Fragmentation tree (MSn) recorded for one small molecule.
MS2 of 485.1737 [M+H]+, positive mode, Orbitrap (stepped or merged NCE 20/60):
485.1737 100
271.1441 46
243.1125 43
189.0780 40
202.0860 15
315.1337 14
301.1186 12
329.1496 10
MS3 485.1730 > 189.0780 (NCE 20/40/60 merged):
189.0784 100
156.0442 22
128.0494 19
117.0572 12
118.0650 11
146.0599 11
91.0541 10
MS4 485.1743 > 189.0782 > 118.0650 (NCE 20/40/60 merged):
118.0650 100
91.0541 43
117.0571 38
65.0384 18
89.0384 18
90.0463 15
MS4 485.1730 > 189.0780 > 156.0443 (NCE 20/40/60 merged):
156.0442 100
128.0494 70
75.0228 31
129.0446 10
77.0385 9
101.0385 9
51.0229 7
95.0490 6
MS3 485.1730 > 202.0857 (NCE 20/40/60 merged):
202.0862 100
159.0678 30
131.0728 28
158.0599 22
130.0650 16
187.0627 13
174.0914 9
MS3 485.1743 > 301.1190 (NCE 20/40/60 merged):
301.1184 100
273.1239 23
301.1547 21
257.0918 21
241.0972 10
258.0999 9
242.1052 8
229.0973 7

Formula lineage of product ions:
C25H29N2O6S+ -(C14H18NO4S)-> C11H11NO2+ -(C3H3O2)-> C8H8N+
C25H29N2O6S+ -(C14H18NO4S)-> C11H11NO2+ -(CH5O)-> C10H6NO+
C25H29N2O6S+ -(C9H12O2S)-> C16H17N2O4+
Formula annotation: C25H28N2O6S
Please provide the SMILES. CCOC(=O)C1CCCN(c2c(S(=O)(=O)c3ccccc3)cnc3cc(OC)c(OC)cc23)C1
